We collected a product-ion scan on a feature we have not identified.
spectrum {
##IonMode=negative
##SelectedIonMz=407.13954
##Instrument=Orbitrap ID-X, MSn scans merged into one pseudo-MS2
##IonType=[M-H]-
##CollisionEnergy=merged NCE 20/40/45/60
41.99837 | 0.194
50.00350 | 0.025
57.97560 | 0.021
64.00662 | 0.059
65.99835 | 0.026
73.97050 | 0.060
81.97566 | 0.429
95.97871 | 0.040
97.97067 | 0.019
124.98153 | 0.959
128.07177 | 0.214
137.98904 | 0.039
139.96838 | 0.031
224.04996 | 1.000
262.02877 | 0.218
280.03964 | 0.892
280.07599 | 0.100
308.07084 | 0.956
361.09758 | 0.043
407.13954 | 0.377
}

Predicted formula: C18H24N4O5S
Which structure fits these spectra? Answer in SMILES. CCCCn1c(=O)[nH]c2c(C(=O)N3CCC(C(=O)OCC)CC3)snc2c1=O
